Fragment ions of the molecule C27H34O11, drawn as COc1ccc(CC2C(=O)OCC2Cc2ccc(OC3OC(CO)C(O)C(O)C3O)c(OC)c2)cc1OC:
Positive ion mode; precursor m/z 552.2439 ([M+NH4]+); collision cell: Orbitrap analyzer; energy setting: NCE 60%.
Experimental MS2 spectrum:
<MZ>69.033 85.028 97.028 121.064 122.036 137.059 146.072 149.059 151.075 165.055 177.054 177.091 274.099 305.118</MZ>
<relInt>2 8 2 5 3 100 3 5 14 3 4 13 3 6</relInt>
<annotation>"C4H5O+" "C4H5O2+" "C5H5O2+" "C8H9O+" "C7H6O2+" "C8H9O2+" "C10H10O+" "C9H9O2+" "C9H11O2+" "C9H9O3+" "C10H9O3+" "C11H13O2+" "C19H14O2+" "C20H17O3+"</annotation>
